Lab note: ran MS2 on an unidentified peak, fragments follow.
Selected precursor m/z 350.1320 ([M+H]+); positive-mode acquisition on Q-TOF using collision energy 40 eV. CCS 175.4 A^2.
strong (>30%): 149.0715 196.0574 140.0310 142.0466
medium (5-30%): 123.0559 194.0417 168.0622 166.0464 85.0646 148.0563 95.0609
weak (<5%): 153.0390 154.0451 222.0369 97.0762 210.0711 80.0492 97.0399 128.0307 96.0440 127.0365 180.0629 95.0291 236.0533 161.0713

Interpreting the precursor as [M+H]+ gives M = 350.1320 - 1.0073, i.e. 349.1247 Da.
75 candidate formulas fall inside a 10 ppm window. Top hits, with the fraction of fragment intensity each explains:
C12H15N9O4 +0.1 ppm, 100%
C10H17F2N9OS +0.7 ppm, 100%
C12H23N5O3S2 +1.4 ppm, 100%
C17H17F2N3O3 +2.7 ppm, 100%
C15H14F3N7 -4.5 ppm, 99%
Fragments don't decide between C17H17F2N3O3 and C12H15N9O4 here. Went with C17H17F2N3O3 (+2.7 ppm, RDBE 10).
The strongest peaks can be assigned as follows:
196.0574 C10H8F2NO+, loss of C7H10N2O2
194.0417 C10H6F2NO+, loss of C7H12N2O2
168.0622 C9H8F2N+, loss of C8H10N2O3
166.0464 C9H6F2N+, loss of C8H12N2O3
149.0715 C8H9N2O+, loss of C9H9F2NO2
142.0466 C7H6F2N+, loss of C10H12N2O3
140.0310 C7H4F2N+, loss of C10H14N2O3
95.0609 C5H7N2+, loss of C12H11F2NO3
85.0646 C5H9O+, loss of C12H9F2N3O2
Structure: COC1(c2noc(C3CC(=O)N(c4ccc(F)cc4F)C3)n2)CCC1 (C17H17F2N3O3).
